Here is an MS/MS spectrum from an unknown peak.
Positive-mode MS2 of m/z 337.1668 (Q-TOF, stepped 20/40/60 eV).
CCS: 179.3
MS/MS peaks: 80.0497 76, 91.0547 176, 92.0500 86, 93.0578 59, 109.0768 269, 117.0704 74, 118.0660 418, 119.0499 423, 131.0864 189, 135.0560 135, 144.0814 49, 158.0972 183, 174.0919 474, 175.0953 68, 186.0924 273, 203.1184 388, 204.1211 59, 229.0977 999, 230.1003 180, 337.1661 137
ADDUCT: [M+H]+
FORMULA: C19H20N4O2
SMILES: Cc1ccc(-c2nc(CCNC(=O)NCc3ccncc3)co2)cc1
